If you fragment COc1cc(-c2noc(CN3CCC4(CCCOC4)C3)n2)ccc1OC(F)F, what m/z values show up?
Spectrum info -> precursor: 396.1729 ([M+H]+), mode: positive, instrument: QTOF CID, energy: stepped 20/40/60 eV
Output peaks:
<pre>
(83.087,3)
(93.071,3)
(111.081,31)
(154.124,100)
(396.173,6)
</pre>
